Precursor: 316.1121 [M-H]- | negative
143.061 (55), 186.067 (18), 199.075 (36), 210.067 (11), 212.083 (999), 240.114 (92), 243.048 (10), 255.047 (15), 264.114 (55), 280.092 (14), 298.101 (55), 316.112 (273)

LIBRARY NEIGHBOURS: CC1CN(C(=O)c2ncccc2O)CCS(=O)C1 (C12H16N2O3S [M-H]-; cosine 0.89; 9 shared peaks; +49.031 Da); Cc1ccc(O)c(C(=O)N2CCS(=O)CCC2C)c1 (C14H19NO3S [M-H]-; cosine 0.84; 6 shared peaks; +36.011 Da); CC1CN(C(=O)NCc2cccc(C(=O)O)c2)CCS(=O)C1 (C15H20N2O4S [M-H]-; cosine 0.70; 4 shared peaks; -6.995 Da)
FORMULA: C16H19N3O2S
FRAGMENTS: 240.114 C14H14N3O-; 212.083 C12H10N3O-; 143.061 C9H7N2-
SMILES: CC1CN(C(=O)c2cc(-c3ccccc3)[nH]n2)CCS(=O)C1
INSTRUMENT: Bruker timsTOF Pro 2
COLLISION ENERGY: 20 eV
CCS: 189.3
